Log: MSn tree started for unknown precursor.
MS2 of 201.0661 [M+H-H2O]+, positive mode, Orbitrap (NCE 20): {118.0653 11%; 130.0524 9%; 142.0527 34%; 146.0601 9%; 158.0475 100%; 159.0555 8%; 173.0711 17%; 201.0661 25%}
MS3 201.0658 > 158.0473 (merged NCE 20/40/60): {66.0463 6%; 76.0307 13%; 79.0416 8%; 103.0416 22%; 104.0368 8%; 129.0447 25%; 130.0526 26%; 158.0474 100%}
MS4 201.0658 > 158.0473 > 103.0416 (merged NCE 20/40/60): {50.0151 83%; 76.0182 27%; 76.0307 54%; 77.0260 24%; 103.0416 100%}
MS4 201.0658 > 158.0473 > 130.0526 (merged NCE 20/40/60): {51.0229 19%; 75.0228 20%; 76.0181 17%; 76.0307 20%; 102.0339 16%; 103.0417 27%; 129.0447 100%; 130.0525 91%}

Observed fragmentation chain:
C11H9N2O2+ -(C2H3O)-> C9H6N2O+ -(C2HNO)-> C7H5N+
C11H9N2O2+ -(C2H3O)-> C9H6N2O+ -(CO)-> C8H6N2+
FORMULA	C11H10N2O3
NAME	1-(4-methoxyphenyl)-1H-pyrazole-3-carboxylic acid
SMILES	COc1ccc(-n2ccc(C(=O)O)n2)cc1
